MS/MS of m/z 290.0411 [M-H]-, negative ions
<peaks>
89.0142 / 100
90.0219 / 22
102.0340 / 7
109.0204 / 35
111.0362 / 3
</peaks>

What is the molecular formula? C13H10FN3O2S. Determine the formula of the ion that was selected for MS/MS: C13H9FN3O2S-. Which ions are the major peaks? 111.0362 C5H4FN2-, 109.0204 C5H2FN2-, 102.0340 C7H4N-, 90.0219 C5H2N2-, 89.0142 C5HN2-. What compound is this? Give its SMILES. N(c1ncccc1F)S(=O)(=O)Cc1ccc(C#N)cc1. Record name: 1-(4-cyanophenyl)-N-(3-fluoropyridin-2-yl)methanesulfonamide. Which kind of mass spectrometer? Bruker timsTOF Pro 2. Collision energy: 60 eV. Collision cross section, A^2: 161.7.
